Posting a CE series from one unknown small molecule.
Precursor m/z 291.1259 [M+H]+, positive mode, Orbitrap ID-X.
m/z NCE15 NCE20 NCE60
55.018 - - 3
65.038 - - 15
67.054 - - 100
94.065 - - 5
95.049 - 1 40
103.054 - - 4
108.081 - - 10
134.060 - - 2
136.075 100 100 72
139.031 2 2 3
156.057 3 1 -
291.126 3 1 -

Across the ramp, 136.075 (C8H10NO+) is the base peak at the low end and 67.054 (C5H7+) at the high end.
1. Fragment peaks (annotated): 136.075 C8H10NO+; 95.049 C6H7O+; 67.054 C5H7+; 65.038 C5H5+
2. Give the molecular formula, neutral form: C16H19ClN2O
3. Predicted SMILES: c1(C)nc2c(o1)CCCC2NC(C)c1ccccc1Cl
